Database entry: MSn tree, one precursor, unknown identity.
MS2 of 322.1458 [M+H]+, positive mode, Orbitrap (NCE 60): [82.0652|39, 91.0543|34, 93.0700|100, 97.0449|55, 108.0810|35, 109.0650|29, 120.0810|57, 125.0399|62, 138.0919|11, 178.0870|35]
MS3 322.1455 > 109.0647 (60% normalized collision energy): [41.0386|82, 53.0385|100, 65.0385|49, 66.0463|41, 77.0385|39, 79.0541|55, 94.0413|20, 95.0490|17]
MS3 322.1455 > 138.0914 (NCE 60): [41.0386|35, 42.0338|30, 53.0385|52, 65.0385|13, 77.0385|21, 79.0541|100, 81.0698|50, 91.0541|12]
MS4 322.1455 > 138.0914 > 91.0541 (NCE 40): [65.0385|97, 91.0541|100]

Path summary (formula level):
C17H21FNO4+ -(C10H12FNO3)-> C7H9O+
C17H21FNO4+ -(C9H9FO3)-> C8H12NO+ -(CH5NO)-> C7H7+
{"formula": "C17H20FNO4", "smiles": "COC(=O)C1CC12CCN(C(=O)COc1ccc(F)cc1)CC2"}
